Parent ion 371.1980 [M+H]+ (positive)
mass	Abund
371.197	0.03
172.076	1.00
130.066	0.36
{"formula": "C21H26N2O4", "fragments": "172.076 C11H10NO+, 130.066 C9H8N+", "smiles": "CC(=O)N1C=Cc2ccccc2C1CC(=O)N1CCCC(CCC(=O)O)C1", "instrument": "Bruker timsTOF Pro 2", "collision_energy": "20 eV", "ccs": "185.5"}
